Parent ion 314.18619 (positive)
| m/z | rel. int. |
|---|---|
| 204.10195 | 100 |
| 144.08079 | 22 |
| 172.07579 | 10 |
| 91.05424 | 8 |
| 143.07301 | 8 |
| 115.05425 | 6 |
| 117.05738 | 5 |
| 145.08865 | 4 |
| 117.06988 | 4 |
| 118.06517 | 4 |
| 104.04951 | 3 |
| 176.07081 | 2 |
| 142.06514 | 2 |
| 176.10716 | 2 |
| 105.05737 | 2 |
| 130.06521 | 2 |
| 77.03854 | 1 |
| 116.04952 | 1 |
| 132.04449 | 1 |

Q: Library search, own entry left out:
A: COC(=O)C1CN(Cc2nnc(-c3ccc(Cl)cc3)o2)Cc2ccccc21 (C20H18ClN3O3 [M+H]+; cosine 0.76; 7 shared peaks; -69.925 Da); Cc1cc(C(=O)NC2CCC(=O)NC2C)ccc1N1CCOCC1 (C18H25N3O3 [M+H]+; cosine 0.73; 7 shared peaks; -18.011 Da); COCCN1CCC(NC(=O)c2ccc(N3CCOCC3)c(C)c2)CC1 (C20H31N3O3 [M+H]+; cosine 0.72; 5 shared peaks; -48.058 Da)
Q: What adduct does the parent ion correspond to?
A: [M+H]+
Q: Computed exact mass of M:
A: 313.1790
Q: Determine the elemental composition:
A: C18H23N3O2
Q: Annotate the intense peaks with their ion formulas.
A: 204.10195 C12H14NO2+, 172.07579 C11H10NO+, 145.08865 C10H11N+, 144.08079 C10H10N+, 143.07301 C10H9N+, 117.06988 C9H9+, 117.05738 C8H7N+, 115.05425 C9H7+
Q: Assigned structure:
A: COC1CCN(c2ccc(C(=O)NCCn3cccc3)cc2)C1
Q: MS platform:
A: Orbitrap ID-X, MSn scans merged into one pseudo-MS2
Q: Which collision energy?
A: merged NCE 15/20/40/60
